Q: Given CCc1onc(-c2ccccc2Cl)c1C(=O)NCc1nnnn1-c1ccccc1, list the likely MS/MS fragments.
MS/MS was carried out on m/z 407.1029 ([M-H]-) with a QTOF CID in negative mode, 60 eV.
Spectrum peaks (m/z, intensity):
strong (>30%): 117.045 [C7H5N2-]
medium (5-30%): 115.042 141.045 143.037 [C7H3N4-] 197.036 [C11H5N2O2-]
weak (<5%): 169.041 170.048 172.077 [C11H10NO-] 198.042
CCS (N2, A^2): 196.5
